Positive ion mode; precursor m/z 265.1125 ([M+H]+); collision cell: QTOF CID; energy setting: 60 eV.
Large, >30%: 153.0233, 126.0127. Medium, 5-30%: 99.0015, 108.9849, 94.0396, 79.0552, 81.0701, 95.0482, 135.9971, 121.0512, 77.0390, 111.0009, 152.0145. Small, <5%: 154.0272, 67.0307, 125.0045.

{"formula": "C12H16N4OS", "smiles": "C1(OC)CCCC(Sc2nc3ncncc3[nH]2)C1", "name": "8-[(3-methoxycyclohexyl)sulfanyl]-7H-purine"}
